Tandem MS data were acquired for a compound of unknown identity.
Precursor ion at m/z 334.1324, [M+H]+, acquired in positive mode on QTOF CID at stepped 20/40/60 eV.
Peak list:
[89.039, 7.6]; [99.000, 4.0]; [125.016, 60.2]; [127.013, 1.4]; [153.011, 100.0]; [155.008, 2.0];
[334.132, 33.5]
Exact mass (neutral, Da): 333.1244. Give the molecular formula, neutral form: C17H20ClN3O2. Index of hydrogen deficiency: 9. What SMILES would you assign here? Cc1nc(CC2CCCN(C(=O)c3cccc(Cl)c3C)C2)no1.
